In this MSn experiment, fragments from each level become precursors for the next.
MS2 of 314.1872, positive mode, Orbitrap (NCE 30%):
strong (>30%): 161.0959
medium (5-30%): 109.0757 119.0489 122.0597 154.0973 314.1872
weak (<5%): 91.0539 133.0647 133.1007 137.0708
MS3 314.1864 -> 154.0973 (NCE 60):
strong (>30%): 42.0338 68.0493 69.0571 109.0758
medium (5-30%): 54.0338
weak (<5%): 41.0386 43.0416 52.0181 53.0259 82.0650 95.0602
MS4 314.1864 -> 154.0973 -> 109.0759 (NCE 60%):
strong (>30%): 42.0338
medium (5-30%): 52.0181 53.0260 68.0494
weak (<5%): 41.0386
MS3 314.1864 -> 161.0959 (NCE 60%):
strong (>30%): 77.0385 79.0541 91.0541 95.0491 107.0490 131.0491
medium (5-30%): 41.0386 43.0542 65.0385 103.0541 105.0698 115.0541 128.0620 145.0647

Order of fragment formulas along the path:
C18H24N3O2+ -(C11H12O)-> C7H12N3O+ -(CH3NO)-> C6H9N2+
C18H24N3O2+ -(C7H11N3O)-> C11H13O+
{"adduct": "[M+H]+", "formula": "C18H23N3O2", "smiles": "c12ccccc1C(NC(=O)Cc1c(C)n[nH]c1C)CC(C)(C)O2"}
